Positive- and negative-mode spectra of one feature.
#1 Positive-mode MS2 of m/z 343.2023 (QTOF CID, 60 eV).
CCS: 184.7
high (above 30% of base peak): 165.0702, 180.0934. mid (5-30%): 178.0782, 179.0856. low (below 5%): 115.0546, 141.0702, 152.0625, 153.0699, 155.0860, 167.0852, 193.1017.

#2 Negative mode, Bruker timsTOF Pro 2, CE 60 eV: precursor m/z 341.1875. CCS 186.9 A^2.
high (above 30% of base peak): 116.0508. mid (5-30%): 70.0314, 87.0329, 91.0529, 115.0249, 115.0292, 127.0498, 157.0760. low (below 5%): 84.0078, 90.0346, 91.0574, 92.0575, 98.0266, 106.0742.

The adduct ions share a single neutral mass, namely 342.1950 from 343.2023 as [M+H]+; 342.1948 from 341.1875 as [M-H]-.
Question: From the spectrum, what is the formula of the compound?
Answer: C20H26N2O3
Question: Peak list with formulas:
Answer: from the [M-H]- precursor, 157.0760 C10H9N2-; 127.0498 C5H7N2O2-; 116.0508 C8H6N-; 115.0249 C4H5NO3-; 87.0329 C3H5NO2-
Question: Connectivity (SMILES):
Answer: COCC(O)CNC(=O)NC(c1ccccc1C)c1ccccc1C
